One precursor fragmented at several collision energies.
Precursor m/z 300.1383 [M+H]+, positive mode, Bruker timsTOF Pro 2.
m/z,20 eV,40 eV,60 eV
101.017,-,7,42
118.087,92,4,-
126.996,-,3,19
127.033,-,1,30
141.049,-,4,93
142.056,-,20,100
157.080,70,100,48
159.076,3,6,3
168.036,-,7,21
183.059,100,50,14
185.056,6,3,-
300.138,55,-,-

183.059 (C8H11N2OS+) rules the low-energy spectrum, and 142.056 (C6H10N2S+) rules the high-energy one.
fragments: 183.059 C8H11N2OS+, 168.036 C7H8N2OS+, 157.080 C7H13N2S+, 142.056 C6H10N2S+, 141.049 C6H9N2S+, 126.996 C4H3N2OS+, 118.087 C5H12NO2+, 101.017 C3H5N2S+
formula: C13H21N3O3S
smiles: COC1COCC1NC(=O)Nc1ncc(C(C)(C)C)s1
